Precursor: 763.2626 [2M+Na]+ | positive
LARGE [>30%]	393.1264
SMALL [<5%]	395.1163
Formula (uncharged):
C17H23FN2O4S
Precursor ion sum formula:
C34H46F2N4NaO8S2+
MS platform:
Bruker timsTOF Pro 2
Collision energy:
40 eV
CCS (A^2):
257.8
